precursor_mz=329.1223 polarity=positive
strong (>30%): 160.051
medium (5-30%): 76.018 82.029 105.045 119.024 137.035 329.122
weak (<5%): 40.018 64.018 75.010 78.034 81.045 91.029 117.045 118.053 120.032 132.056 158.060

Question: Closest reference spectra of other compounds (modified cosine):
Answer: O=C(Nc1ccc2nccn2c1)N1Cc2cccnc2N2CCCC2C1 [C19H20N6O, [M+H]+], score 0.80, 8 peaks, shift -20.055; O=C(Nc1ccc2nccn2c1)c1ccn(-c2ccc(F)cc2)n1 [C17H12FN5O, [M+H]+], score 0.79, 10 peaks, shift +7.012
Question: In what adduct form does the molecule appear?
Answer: [M+H]+
Question: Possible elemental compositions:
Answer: C14H15F3N4O2 (+1.0 ppm), C13H26Cl2N2OS (+2.2 ppm), C15H20O8 (-2.4 ppm); 30 CHNOPSFCl formulas within 5 ppm
Question: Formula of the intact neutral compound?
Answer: C14H15F3N4O2
Question: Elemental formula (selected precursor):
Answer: C14H16F3N4O2+
Question: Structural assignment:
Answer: O=C(Nc1ccn2ccnc2c1)N1CCC(O)(C(F)(F)F)CC1
Question: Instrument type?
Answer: Orbitrap ID-X, MSn scans merged into one pseudo-MS2
Question: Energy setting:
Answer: NCE 20/30/40/60 merged
